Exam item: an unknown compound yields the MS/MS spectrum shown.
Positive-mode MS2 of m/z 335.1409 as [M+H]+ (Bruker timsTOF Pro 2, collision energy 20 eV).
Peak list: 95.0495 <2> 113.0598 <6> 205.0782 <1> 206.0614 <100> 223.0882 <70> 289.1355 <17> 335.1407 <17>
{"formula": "C17H19FN2O4", "smiles": "CC(NC(=O)c1cc(N2CCCC2=O)ccc1F)(C(=O)O)C1CC1"}
